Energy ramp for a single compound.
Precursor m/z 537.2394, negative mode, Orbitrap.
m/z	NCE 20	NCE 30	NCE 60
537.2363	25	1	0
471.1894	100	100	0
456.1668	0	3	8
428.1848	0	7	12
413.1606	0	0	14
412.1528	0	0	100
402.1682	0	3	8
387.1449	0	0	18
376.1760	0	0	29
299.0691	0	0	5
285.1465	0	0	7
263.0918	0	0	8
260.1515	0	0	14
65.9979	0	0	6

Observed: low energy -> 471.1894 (C23H28ClN6O3-) base peak; high energy -> 412.1528 (C21H23ClN5O2-) base peak.
ADDUCT: [M-H]-
FRAGMENTS: 471.1894 C23H28ClN6O3-, 428.1848 C22H27ClN5O2-, 412.1528 C21H23ClN5O2-
FORMULA: C28H35ClN6O3
SMILES: N(c1ncc(Cl)c(NC2C3C=CC(C3)C2C(N)=O)n1)c1ccc2c(c1OC)CCC(N1CCOCC1)CC2
